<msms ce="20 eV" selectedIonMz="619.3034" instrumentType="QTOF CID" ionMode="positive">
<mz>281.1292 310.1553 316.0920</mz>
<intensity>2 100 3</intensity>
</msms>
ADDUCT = [2M+H]+
FORMULA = C18H19N3O2
RDBE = 11
NAME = N-(2,2-diphenylethyl)-2-oxoimidazolidine-4-carboxamide
SMILES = O=C1NCC(C(=O)NCC(c2ccccc2)c2ccccc2)N1
